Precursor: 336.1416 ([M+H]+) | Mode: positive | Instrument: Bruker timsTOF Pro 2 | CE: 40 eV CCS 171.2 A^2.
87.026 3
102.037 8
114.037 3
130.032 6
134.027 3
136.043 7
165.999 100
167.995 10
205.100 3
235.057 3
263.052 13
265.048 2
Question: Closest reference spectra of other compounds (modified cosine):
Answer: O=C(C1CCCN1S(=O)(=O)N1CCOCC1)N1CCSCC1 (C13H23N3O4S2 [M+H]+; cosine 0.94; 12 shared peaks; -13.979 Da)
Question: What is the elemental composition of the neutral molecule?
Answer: C13H25N3O3S2
Question: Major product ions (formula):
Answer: 263.052 C9H15N2O3S2+, 136.043 C4H10NO2S+, 102.037 C4H8NS+
Question: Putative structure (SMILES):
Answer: CCN(CC)S(=O)(=O)N1CCCC1C(=O)N1CCSCC1
